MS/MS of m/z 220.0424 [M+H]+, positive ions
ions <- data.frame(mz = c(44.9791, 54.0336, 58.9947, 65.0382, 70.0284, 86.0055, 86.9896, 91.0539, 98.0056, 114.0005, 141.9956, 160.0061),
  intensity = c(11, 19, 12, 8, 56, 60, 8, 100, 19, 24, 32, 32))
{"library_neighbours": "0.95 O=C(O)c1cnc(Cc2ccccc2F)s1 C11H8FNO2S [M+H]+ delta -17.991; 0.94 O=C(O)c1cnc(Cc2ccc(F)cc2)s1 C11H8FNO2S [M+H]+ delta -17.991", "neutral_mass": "219.0354", "formula": "C11H9NO2S", "fragments": "141.9956 C5H4NO2S+; 114.0005 C4H4NOS+; 98.0056 C4H4NS+; 91.0539 C7H7+; 86.0055 C3H4NS+", "rdbe": "8", "smiles": "O=C(O)c1cnc(Cc2ccccc2)s1", "instrument": "Orbitrap ID-X", "collision_energy": "60% (normalized)"}
